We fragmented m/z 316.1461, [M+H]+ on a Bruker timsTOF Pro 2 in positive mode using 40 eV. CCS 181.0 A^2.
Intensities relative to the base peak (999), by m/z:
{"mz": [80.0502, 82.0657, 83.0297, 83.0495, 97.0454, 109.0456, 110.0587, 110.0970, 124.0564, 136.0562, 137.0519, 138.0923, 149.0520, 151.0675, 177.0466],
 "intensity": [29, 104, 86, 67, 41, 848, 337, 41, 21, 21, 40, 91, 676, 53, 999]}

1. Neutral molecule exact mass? 315.1383
2. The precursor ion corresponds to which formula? C17H19FN3O2+
3. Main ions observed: 177.0466 C9H6FN2O+, 149.0520 C8H6FN2+, 109.0456 C7H6F+
4. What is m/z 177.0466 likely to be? C9H6FN2O+
5. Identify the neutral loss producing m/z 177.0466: C8H13NO
6. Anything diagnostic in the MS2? 109.0456 = fluorobenzyl
7. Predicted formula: C17H18FN3O2
8. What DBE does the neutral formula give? 10
9. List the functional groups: benzene ring; aryl fluoride
10. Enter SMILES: C(c1nc(-c2ccc(C)c(F)c2)no1)c1c(CC)noc1CC
